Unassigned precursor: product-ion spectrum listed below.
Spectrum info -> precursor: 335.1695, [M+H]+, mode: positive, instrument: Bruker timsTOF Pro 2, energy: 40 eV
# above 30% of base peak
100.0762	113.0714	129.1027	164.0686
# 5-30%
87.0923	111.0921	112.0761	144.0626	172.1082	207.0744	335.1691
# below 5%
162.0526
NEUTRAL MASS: 334.1617
PRECURSOR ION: C14H22F3N4O2+
FRAGMENTS: 207.0744 C8H10F3N2O+; 164.0686 C7H9F3N+; 129.1027 C6H13N2O+; 113.0714 C5H9N2O+; 112.0761 C6H10NO+; 111.0921 C6H11N2+; 100.0762 C5H10NO+; 87.0923 C4H11N2+
FORMULA: C14H21F3N4O2
RDBE: 5
GROUPS: lactam, secondary amine, urea, piperidine, pyrrolidine, trifluoromethyl
SMILES: CN1CCN(C(=O)NCC23CNCC2(C(F)(F)F)C3)CCC1=O
